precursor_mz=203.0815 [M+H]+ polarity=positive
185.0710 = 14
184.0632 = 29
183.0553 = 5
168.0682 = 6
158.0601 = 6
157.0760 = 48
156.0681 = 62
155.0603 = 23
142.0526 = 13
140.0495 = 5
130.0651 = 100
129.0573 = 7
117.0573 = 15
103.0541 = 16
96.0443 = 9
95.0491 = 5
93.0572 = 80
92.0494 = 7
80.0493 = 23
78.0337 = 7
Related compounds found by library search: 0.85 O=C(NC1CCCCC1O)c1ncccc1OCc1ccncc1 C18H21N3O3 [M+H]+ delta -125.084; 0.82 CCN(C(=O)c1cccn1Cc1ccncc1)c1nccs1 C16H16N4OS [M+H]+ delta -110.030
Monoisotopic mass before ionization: 202.0742
Assigned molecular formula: C11H10N2O2
Precursor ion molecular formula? C11H11N2O2+
Product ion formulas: 185.0710 C11H9N2O+; 184.0632 C11H8N2O+; 157.0760 C10H9N2+; 156.0681 C10H8N2+; 155.0603 C10H7N2+; 96.0443 C5H6NO+; 93.0572 C6H7N+; 80.0493 C5H6N+
Neutral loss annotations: H2O (water) to 185.0710, CH2O2 (formic acid (or H2O + CO)) to 157.0760
Substructure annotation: carboxylic acid, pyridine
Compound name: 1-(pyridin-4-ylmethyl)-1H-pyrrole-2-carboxylic acid
Suggested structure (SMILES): O=C(O)c1cccn1Cc1ccncc1
Instrument: Orbitrap ID-X
Collision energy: NCE 60%
